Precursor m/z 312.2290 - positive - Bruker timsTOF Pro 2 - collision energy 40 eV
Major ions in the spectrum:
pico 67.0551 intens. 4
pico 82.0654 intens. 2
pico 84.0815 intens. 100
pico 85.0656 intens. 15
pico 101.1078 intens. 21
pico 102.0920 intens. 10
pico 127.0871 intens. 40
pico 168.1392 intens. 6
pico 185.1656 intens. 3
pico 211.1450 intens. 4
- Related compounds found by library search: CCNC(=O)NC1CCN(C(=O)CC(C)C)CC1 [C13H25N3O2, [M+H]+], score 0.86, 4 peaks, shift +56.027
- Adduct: [M+H]+
- What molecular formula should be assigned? C16H29N3O3
- Can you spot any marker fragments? 84.0815 = tetrahydropyridinium (piperidine type)
- Detected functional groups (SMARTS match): amide, urea, piperidine
- Structure, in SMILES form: CC(C)CC(=O)N1CCC(NC(=O)NC2CCOCC2)CC1
- Compound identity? 3-[1-(3-methylbutanoyl)piperidin-4-yl]-1-(oxan-4-yl)urea
